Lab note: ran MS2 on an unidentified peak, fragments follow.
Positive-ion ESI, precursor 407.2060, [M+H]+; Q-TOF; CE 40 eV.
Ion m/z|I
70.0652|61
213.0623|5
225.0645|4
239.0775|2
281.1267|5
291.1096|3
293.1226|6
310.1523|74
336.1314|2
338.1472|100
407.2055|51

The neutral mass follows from [M+H]+ as 407.2060 - 1.0073 = 406.1987 Da.
There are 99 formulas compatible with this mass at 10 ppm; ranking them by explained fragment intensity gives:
C21H25F3N4O +1.7 ppm, 100%
C19H22N10O +2.3 ppm, 100%
C19H30N6S2 +3.4 ppm, 98%
Fragment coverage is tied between C21H25F3N4O and C19H22N10O; the assignment is C21H25F3N4O (+1.7 ppm, RDBE 10).
Given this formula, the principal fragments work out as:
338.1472 C17H19F3N3O+, loss of C4H7N
310.1523 C16H19F3N3+, loss of C5H7NO
281.1267 C15H16F3N2+, loss of C6H10N2O
213.0623 C10H8F3N2+, loss of C11H18N2O
70.0652 C4H8N+, loss of C17H18F3N3O; pyrrolinium (proline/pyrrolidine immonium)
Matched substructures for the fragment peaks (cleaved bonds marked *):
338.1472 *C(=O)NCC1CCCN(c2cc(C(F)(F)F)nc3ccccc23)C1
310.1523 *NCC1CCCN(c2cc(C(F)(F)F)nc3ccccc23)C1
281.1267 *C1CCCN(c2cc(C(F)(F)F)nc3ccccc23)C1
213.0623 *N(*)c1cc(C(F)(F)F)nc2ccccc12
Output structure O=C(NCC1CCCN(c2cc(C(F)(F)F)nc3ccccc23)C1)C1CCCN1, formula C21H25F3N4O.
